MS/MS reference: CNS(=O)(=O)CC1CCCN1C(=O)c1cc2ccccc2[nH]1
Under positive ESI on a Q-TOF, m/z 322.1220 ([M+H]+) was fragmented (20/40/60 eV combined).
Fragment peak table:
70.0657 5 C4H8N+
84.0812 18 C5H10N+
89.0392 33
116.0503 35 C8H6N+
144.0451 100 C9H6NO+
148.0430 7 C5H10NO2S+
179.0857 12
205.0643 4 C7H13N2O3S+
227.1178 10 C14H15N2O+
291.0805 80 C14H15N2O3S+
293.0777 4
